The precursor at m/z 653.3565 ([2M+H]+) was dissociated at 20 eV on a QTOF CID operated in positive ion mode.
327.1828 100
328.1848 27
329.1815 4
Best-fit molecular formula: C18H22N4O2.
